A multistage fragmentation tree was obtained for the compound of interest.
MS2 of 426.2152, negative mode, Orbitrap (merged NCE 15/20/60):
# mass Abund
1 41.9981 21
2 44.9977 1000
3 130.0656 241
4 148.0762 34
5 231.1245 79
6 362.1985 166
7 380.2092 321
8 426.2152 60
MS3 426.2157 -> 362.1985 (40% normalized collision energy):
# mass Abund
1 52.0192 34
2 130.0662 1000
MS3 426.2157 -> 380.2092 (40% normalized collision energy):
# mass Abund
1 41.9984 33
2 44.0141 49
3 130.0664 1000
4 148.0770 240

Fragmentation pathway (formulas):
C22H28N5O4- -(CH4O3)-> C21H24N5O-
C22H28N5O4- -(CH2O2)-> C21H26N5O2-
ADDUCT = [M+HCOO]-
FORMULA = C21H27N5O2
SMILES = CN1CCN(c2ccc(CNC(=O)NC3c4ccccc4CC3O)cn2)CC1
